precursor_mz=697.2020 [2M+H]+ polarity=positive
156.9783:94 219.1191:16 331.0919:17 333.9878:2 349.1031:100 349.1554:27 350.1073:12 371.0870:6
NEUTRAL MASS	348.0966
FORMULA	C17H20N2O2S2
FRAGMENTS	156.9783 C6H5OS2+
SMILES	CSc1ccsc1C(=O)Nc1cccc(NC(=O)C(C)(C)C)c1
INSTRUMENT	Bruker timsTOF Pro 2
COLLISION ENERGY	40 eV
CCS	250.8
